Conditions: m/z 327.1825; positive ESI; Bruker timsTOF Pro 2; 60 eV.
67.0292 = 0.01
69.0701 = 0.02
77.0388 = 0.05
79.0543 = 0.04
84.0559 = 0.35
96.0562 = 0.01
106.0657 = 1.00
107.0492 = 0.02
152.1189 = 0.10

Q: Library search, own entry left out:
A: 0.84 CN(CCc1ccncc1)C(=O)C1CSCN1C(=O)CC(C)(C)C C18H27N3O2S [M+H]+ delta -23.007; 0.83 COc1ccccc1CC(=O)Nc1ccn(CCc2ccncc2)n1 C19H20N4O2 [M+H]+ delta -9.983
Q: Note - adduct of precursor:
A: [M+H]+
Q: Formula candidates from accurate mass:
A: C16H27N2O3P (-2.2 ppm), C18H22N4O2 (+2.9 ppm), C15H26ClF3N2 (+4.8 ppm), C15H26N4O2S (-7.4 ppm); 32 CHNOPSFCl formulas within 10 ppm
Q: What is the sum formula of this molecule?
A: C18H22N4O2
Q: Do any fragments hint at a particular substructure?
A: 77.0388 = phenyl
Q: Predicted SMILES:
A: CC(=O)Nc1ccc(CC(=O)Nc2cc(C3CCCC3)[nH]n2)cc1
Q: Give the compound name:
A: N-(5-cyclopentyl-1H-pyrazol-3-yl)-2-(4-acetamidophenyl)acetamide
